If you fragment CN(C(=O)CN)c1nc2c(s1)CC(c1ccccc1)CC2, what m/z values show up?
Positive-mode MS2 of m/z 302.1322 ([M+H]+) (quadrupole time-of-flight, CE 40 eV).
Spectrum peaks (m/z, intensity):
m/z (Th) | height
126.0250 | 2
141.0490 | 54
143.0449 | 3
153.0489 | 3
245.1112 | 100
247.1096 | 7
257.1105 | 10
CCS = 171.6
